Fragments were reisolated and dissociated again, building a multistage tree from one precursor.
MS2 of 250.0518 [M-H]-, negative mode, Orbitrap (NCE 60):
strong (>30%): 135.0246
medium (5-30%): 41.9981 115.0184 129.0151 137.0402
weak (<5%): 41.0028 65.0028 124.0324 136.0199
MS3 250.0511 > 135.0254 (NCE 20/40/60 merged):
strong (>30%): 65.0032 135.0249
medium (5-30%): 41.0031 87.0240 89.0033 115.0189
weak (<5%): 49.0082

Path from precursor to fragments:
C12H9FNO4- -(C4H5NO3)-> C8H4FO-
Formula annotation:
C12H10FNO4
Output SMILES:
CC(NC(=O)c1cc2cc(F)ccc2o1)C(=O)O
